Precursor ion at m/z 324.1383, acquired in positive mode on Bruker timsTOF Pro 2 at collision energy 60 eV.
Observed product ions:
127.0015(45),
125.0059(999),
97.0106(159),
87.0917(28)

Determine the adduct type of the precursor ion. [M+H]+. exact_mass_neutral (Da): 323.1304. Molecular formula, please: C15H21N3O3S. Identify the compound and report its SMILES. CC(=O)N1CCN(C(=O)CCNC(=O)c2sccc2C)CC1.
